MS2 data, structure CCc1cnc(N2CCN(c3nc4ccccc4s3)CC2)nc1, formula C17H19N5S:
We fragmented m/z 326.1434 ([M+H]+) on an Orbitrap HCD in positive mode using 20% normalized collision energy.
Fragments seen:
326.1432(100), 177.0480(6)
150.1024(13)
